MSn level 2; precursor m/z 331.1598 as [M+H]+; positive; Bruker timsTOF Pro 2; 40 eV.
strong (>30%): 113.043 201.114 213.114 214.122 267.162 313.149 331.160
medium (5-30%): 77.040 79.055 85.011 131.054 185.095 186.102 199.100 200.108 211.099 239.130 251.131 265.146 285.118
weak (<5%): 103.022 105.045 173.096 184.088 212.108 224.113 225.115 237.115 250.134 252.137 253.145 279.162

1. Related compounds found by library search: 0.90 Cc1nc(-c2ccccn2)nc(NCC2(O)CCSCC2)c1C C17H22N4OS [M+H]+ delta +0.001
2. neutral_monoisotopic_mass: 330.1514
3. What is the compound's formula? C17H22N4OS
4. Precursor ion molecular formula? C17H23N4OS+
5. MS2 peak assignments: 313.149 C17H21N4S+, 285.118 C15H17N4S+, 267.162 C16H19N4+, 213.114 C12H13N4+, 211.099 C12H11N4+, 201.114 C11H13N4+, 113.043 C6H9S+, 79.055 C6H7+
6. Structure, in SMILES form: Cc1nc(-c2ccncc2)nc(NCC2(O)CCSCC2)c1C
